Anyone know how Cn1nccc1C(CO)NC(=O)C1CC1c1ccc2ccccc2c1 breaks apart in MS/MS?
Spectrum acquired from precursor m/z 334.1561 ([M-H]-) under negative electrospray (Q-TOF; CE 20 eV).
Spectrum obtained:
304.145 100
240.097 9
223.153 9
